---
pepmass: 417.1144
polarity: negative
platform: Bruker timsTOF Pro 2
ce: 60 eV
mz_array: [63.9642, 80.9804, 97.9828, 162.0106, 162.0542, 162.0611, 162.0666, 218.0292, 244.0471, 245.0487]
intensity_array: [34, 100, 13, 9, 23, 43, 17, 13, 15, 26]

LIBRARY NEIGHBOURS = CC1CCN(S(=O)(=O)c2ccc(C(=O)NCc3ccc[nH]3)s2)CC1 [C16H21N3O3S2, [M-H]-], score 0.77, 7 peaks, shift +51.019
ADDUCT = [M+HCOO]-
FORMULA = C16H24N2O4S2
FRAGMENTS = 244.0471 C10H14NO2S2-, 162.0611 C6H12NO2S-, 80.9804 C4HS-, 63.9642 O2S-
SMILES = CC1CCN(S(=O)(=O)c2ccc(C(=O)NCC3(C)COC3)s2)CC1
NAME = N-[(3-methyloxetan-3-yl)methyl]-5-[(4-methylpiperidin-1-yl)sulfonyl]thiophene-2-carboxamide
